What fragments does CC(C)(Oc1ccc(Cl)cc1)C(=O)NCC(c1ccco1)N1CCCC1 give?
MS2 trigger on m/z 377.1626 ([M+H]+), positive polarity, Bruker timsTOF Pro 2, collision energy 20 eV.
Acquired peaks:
mz <- c(135.0814, 306.0898, 377.1635, 150.0922, 178.0874, 72.0812, 169.0419, 110.0612, 81.0338, 250.1676)
intensity <- c(999, 610, 445, 218, 199, 159, 40, 37, 31, 30)
